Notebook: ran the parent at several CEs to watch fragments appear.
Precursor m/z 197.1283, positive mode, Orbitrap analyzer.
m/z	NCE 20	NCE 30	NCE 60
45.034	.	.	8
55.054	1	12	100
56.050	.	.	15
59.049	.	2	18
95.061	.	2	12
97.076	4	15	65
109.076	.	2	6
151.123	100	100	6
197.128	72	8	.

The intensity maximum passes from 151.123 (C9H15N2+) at low energy to 55.054 (C4H7+) at high energy.
1. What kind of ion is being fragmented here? [M+H]+
2. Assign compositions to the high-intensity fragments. 151.123 C9H15N2+; 97.076 C5H9N2+; 95.061 C5H7N2+; 59.049 C3H7O+; 55.054 C4H7+
3. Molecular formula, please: C10H16N2O2
4. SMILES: Cc1cc(C)n(C(C(=O)O)C(C)C)n1
